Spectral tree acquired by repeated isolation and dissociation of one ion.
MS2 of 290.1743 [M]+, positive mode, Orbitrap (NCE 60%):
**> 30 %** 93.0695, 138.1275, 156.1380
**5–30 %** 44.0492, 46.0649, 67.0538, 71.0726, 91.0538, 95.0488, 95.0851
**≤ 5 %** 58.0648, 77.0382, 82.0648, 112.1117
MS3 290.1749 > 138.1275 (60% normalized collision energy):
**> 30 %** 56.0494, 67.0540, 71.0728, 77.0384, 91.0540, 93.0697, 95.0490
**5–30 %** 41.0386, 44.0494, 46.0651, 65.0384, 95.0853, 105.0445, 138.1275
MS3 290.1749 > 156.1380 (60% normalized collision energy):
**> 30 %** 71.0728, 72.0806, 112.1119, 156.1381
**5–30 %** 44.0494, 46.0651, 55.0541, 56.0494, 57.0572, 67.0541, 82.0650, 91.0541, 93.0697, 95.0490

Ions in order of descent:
C17H24NO3+ -(C8H8O3)-> C9H16N+
C17H24NO3+ -(C8H6O2)-> C9H18NO+
Q: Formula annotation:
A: C17H24NO3+
Q: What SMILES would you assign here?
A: C[N+]1(C)C2CCC1CC(OC(=O)C(O)c1ccccc1)C2
Q: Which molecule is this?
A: Methylhomatropine
